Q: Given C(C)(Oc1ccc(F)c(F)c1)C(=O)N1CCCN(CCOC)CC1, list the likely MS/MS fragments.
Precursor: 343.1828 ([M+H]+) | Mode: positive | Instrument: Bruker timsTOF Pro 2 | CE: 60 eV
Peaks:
82.0658 14 C5H8N+
84.0814 19 C5H10N+
108.0817 14
109.0456 49
112.0766 37 C6H10NO+
113.0207 35 C6H3F2+
113.1083 16 C6H13N2+
114.0920 43 C6H12NO+
126.0926 100 C7H12NO+
127.0366 84 C7H5F2+
129.0520 32 C7H7F2+
157.0469 18 C8H7F2O+
